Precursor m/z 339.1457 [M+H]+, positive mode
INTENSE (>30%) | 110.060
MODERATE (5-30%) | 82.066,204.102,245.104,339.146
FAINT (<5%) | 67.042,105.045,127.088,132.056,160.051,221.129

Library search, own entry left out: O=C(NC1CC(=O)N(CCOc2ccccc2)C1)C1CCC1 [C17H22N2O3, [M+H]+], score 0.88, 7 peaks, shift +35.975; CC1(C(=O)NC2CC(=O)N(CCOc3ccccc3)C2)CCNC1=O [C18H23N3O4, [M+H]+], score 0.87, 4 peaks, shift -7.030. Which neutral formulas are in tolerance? C18H18N4O3 (+1.6 ppm), C17H22O7 (+5.5 ppm), C11H23FN6OS2 (+7.5 ppm), C8H19ClF4N8 (+8.0 ppm), C15H22N4O3S (-8.4 ppm); 54 CHNOPSFCl formulas within 10 ppm. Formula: C18H18N4O3. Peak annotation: 245.104 C12H13N4O2+; 221.129 C12H17N2O2+; 204.102 C12H14NO2+; 110.060 C6H8NO+; 82.066 C5H8N+. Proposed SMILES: c1cccc(OCCN2CC(NC(=O)c3cc(C#N)c[nH]3)CC2=O)c1. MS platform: Bruker timsTOF Pro 2. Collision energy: 20/40/60 eV combined. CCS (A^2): 188.9.
